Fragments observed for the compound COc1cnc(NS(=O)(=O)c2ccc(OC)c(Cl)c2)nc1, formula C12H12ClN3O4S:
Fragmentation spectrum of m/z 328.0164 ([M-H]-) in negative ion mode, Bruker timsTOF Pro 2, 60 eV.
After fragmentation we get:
above 30% of base peak at m/z 165.995; 229.956.
5-30% at m/z 111.001 [C6H4Cl-]; 141.983; 151.991; 179.002; 193.005; 206.013; 244.980.
below 5% at m/z 116.014; 125.987; 130.016; 204.972; 234.008.
